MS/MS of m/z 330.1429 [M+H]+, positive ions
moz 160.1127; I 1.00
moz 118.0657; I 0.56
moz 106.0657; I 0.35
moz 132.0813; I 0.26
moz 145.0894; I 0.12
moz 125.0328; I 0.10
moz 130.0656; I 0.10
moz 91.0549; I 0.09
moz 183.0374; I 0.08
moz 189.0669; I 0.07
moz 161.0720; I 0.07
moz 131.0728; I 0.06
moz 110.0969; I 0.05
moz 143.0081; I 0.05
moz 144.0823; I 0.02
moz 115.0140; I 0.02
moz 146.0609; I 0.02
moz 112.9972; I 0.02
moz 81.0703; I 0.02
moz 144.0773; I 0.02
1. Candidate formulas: C15H18F3N3O2 (+1.6 ppm), C12H19N5O6 (+6.4 ppm), C13H17F6N3 (+9.0 ppm); 48 CHNOPSFCl formulas within 10 ppm
2. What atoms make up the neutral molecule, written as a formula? C15H18F3N3O2
3. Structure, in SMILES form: O=C(CN(CC1CC1)c1ccccc1)NC(=O)NCC(F)(F)F
4. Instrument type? Bruker timsTOF Pro 2
5. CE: 40 eV
6. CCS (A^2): 174.6
